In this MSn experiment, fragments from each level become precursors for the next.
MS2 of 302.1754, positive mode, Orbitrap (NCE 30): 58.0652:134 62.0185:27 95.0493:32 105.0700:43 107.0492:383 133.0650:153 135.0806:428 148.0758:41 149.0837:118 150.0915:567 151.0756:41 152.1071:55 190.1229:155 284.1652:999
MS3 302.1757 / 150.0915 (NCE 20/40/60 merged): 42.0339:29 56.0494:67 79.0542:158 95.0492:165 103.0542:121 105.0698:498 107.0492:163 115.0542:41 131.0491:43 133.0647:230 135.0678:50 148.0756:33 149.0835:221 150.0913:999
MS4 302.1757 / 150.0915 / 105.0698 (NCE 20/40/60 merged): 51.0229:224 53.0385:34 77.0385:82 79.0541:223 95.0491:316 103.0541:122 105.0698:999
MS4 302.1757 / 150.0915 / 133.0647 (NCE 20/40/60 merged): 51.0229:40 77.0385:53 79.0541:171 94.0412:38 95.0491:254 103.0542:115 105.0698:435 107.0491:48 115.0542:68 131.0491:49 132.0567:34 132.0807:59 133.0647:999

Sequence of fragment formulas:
C18H24NO3+, minus C9H12O2 gives C9H12NO+, minus CH3NO gives C8H9+
C18H24NO3+, minus C9H12O2 gives C9H12NO+, minus H3N gives C9H9O+
Adduct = [M+H]+
Formula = C18H23NO3
Class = Benzene and substituted derivatives / Phenylpropanes
Name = isoxsuprine
Smiles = CC(COc1ccccc1)NC(C)C(O)c1ccc(O)cc1
